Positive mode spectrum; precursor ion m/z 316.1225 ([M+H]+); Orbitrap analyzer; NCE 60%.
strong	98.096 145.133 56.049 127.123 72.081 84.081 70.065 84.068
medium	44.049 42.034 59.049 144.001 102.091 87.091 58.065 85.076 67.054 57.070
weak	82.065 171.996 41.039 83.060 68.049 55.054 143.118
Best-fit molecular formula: C14H19ClFN3O2
Notes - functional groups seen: alcohol; tertiary amine; urea; benzene ring; piperazine; aryl fluoride; aryl chloride
Report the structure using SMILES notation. C(C(C)O)N1CCN(C(=O)Nc2cc(F)cc(Cl)c2)CC1
